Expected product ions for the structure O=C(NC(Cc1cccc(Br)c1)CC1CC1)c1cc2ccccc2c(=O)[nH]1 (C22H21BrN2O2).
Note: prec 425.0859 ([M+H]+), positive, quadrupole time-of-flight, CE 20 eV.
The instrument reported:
168.9655; 7% / 172.0399; 100% / 189.0662; 71% / 351.9972; 7% / 369.0234; 64% / 425.0852; 75%
